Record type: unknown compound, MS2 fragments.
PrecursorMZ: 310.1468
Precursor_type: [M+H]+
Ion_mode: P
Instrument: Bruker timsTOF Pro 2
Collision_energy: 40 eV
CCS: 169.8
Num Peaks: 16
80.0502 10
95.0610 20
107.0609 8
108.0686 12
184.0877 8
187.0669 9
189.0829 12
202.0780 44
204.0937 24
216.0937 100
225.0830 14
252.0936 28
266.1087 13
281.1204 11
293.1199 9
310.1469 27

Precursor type [M+H]+; M(neutral) = 310.1468 - 1.0073 = 309.1395 Da.
The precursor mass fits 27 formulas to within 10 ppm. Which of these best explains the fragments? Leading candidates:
C11H24ClN5OS +1.7 ppm, 84%
C17H16FN5 +1.8 ppm, 100%
C14H17F2N5O -1.9 ppm, 91%
C10H24N5O2PS +2.2 ppm, 100%
C9H20FN7O2S +3.9 ppm, 100%
Candidate C17H16FN5 preferred (+1.8 ppm, RDBE 12); candidates such as C10H24N5O2PS achieve the same coverage only with more heteroatom kinds.
Subformula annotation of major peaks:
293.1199 C17H14FN4+, loss of ammonia (H3N)
216.0937 C12H11FN3+, loss of C5H6N2
204.0937 C11H11FN3+, loss of C6H6N2
202.0780 C11H9FN3+, loss of C6H8N2
189.0829 C11H10FN2+, loss of C6H7N3
187.0669 C11H8FN2+, loss of C6H9N3
184.0877 C11H10N3+, loss of C6H7FN2
107.0609 C6H7N2+, loss of C11H10FN3
95.0610 C5H7N2+, loss of C12H10FN3
Give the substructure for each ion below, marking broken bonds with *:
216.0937 *CNc1ncc(C)c(-c2ccccc2F)n1
204.0937 *Nc1ncc(C)c(-c2ccccc2F)n1
202.0780 *Nc1ncc(C)c(-c2ccccc2F)n1
189.0829 *c1ncc(C)c(-c2ccccc2F)n1
In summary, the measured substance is Cc1cc(CNc2ncc(C)c(-c3ccccc3F)n2)ncn1, of composition C17H16FN5.
